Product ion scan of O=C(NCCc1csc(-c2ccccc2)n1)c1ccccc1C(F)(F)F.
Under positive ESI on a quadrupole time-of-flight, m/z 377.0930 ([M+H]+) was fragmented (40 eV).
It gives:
85.011:19 104.050:2[C7H6N+] 145.027:12[C7H4F3+] 173.022:100[C8H4F3O+] 188.054:67 190.051:4
Collision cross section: 178.4
